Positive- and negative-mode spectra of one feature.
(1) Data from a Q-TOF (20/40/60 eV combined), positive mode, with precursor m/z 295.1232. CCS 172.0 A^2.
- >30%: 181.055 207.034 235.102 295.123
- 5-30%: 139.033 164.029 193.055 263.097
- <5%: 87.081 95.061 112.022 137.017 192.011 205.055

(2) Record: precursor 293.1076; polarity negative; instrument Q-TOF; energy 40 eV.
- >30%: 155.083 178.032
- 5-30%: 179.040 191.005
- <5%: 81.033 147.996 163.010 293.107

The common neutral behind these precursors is 294.1159 from 295.1232 as [M+H]+, 294.1149 from 293.1076 as [M-H]-.
- So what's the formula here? C13H18N4O2S
- Label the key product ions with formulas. from the [M-H]- precursor, 191.005 C7H3N4OS-; 179.040 C7H7N4S-
- Give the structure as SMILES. CCCC(OC)C(=O)Nc1nc(-c2cnn(C)c2)cs1
